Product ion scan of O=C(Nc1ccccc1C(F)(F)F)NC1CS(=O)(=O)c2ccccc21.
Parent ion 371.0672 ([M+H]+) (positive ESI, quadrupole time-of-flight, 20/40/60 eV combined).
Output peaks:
77.0387 21 C6H5+
103.0544 68 C8H7+
111.0265 7 C6H7S+
117.0454 3
118.0414 2 C8H6O+
121.0111 2 C7H5S+
137.0058 4 C7H5OS+
139.0214 3 C7H7OS+
142.0467 29 C7H6F2N+
145.0401 11 C8H5N2O+
162.0529 27 C7H7F3N+
165.0462 8 C8H6FN2O+
167.0166 65 C8H7O2S+
168.0249 31
169.0121 4
184.0433 100
186.0432 7
205.0583 6 C8H8F3N2O+
371.0689 3 C16H14F3N2O3S+
Ion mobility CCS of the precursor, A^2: 173.8
